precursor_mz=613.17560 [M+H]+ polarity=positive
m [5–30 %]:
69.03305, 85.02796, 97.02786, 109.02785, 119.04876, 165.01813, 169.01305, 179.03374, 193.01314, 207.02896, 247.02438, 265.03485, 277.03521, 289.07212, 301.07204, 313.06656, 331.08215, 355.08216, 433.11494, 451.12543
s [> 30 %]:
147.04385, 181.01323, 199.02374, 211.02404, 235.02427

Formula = C27H32O16
Precursor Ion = C27H33O16+
Class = Organic oxygen compounds > Organooxygen compounds > Carbohydrates and carbohydrate conjugates
Np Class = Shikimates and Phenylpropanoids; Flavonoids; Chalcones
Smiles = O=C1C(=C(O)C=Cc2ccc(O)cc2)C(O)=C(C2OC(CO)C(O)C(O)C2O)C(=O)C1(O)C1OC(CO)C(O)C(O)C1O
Name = Hydroxysafflor Yellow A
Reported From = Carthamus tinctorius
Instrument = Orbitrap ID-X
Collision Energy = merged NCE 15/20/60
